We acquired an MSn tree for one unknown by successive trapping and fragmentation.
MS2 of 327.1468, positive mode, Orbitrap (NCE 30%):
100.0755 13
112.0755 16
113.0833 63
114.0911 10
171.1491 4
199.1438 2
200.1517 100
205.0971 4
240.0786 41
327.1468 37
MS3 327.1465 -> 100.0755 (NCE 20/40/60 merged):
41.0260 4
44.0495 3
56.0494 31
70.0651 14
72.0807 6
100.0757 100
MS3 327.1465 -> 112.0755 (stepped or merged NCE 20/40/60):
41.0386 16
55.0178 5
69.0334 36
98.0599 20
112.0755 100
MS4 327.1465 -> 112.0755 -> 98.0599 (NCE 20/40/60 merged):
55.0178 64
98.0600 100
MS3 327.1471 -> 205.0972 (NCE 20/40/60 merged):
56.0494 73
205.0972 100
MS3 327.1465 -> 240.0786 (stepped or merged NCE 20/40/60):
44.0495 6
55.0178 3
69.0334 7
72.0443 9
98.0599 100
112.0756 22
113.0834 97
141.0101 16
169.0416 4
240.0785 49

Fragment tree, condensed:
C16H24ClN2O3+ -(C11H14ClNO2)-> C5H10NO+
C16H24ClN2O3+ -(C10H14ClNO2)-> C6H10NO+ -(CH2)-> C5H8NO+
C16H24ClN2O3+ -(C5H11ClO)-> C11H13N2O2+
C16H24ClN2O3+ -(C4H9NO)-> C12H15ClNO2+
- Ionization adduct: [M+H]+
- Provide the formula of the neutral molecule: C16H23ClN2O3
- What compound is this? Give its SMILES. CC(C)(Oc1ccc(Cl)cc1)C(=O)NCCN1CCOCC1
